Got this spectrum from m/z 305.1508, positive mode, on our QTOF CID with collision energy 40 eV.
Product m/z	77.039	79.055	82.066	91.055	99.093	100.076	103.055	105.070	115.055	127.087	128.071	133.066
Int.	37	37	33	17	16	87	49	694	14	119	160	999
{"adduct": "[M+H]+", "diagnostic_ions": "77.039 = phenyl", "formula": "C16H20N2O4", "smiles": "O=C(CN1CCCC1C(=O)O)NC1CCOc2ccccc21"}
